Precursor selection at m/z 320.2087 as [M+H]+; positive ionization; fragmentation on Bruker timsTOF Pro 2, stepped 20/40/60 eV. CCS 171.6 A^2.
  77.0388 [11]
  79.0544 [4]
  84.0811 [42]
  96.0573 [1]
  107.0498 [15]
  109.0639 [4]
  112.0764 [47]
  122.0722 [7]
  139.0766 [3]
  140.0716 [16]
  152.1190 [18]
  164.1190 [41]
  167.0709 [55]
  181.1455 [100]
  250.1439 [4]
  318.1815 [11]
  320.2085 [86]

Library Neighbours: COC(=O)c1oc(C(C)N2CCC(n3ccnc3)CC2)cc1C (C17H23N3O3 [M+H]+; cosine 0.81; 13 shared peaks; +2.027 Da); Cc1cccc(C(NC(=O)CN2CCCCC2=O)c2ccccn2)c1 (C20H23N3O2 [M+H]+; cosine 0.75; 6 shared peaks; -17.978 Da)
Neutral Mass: 319.2008
Formula: C16H25N5O2
Rdbe: 7
Smiles: O=C(CN1CCCCC1=O)NCCc1nnc2n1CCCCC2
